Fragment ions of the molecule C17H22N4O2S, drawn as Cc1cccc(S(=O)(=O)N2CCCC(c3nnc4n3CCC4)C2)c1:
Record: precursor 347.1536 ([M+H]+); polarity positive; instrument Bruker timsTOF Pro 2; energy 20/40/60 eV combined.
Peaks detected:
W (0-5%) at m/z 91.055 [C7H7+], 149.095, 150.103 [C8H12N3+], 162.103 [C9H12N3+], 164.113, 191.130 [C10H15N4+].
M (5-30%) at m/z 110.072 [C5H8N3+], 123.083.
S (30-100%) at m/z 136.088 [C7H10N3+], 347.155 [C17H23N4O2S+].
Ion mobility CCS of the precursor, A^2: 181.9
